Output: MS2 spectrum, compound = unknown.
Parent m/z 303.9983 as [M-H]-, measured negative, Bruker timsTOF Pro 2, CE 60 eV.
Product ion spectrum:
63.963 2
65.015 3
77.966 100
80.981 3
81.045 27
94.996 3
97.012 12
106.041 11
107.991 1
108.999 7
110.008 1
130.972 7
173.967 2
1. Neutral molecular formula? C10H12ClN3O2S2
2. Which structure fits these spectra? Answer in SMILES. c1[nH]nc(C)c1CNS(=O)(=O)c1cc(C)c(Cl)s1
